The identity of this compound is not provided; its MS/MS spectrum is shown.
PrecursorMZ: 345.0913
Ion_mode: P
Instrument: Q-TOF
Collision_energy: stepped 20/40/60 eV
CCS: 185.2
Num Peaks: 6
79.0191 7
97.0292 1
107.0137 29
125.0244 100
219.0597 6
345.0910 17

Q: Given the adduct [M+H]+, what is the neutral mass? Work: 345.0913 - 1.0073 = 344.0840 Da.
Taking C17H16N2O4S from the 105 candidates at 10 ppm (+2.7 ppm error, RDBE 11).
Sub-formulas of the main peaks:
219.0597 C11H11N2OS+, loss of C6H6O3
125.0244 C6H5O3+, loss of C11H12N2OS
107.0137 C6H3O2+, loss of C11H14N2O2S
79.0191 C5H3O+, loss of C12H14N2O3S
Final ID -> CC1CCc2c(sc3ncn(Cc4cc(C(=O)O)co4)c(=O)c23)C1 | C17H16N2O4S
